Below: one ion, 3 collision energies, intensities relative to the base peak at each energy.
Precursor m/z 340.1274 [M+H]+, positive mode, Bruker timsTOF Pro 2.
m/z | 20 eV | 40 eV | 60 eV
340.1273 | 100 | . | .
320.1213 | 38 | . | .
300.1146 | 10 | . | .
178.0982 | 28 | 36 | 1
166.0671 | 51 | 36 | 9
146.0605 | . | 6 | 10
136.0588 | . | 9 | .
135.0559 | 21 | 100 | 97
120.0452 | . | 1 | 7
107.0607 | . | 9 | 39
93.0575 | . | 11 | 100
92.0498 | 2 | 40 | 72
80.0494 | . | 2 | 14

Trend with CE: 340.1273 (C16H17F3N3O2+) dominant early, 93.0575 (C6H7N+) dominant late.
Which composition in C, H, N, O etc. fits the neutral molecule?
C16H16F3N3O2
Structural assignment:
O=C(NCCOc1ccccc1C(F)(F)F)NCc1cccnc1
